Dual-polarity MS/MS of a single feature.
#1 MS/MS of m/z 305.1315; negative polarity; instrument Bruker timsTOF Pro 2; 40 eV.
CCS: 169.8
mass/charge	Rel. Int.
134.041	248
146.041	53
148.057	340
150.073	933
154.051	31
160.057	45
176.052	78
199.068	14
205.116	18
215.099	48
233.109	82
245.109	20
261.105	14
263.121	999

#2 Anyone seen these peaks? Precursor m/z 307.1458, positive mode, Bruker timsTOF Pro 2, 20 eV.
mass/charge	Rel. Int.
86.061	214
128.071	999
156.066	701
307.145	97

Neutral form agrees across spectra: 306.1388 from 305.1315 as [M-H]-, 306.1385 from 307.1458 as [M+H]+.
FORMULA: C16H19FN2O3
FRAGMENTS: from the [M+H]+ precursor, 156.066 C7H10NO3+, 128.071 C6H10NO2+, 86.061 C4H8NO+
SMILES: CC(=O)N1CCOCC1C(=O)Nc1ccc(C2CC2)c(F)c1
